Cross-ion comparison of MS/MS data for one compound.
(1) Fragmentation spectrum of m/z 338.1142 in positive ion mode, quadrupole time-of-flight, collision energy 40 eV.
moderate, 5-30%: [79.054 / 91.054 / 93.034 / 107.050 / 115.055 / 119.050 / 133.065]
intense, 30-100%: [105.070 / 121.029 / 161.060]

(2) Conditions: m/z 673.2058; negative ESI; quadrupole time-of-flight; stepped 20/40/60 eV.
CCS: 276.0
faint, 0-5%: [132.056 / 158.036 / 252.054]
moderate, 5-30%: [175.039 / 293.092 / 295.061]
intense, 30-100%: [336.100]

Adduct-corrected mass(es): 337.1069 from 338.1142 as [M+H]+, 337.1065 from 673.2058 as [2M-H]-.
formula	C18H15N3O4
fragments	from the [M+H]+ precursor, 161.060 C10H9O2+; 133.065 C9H9O+; 121.029 C7H5O2+; 119.050 C8H7O+; 105.070 C8H9+
smiles	c1cc(OCC=C)ccc1C(=O)Nc1cccc(-c2noc(=O)[nH]2)c1
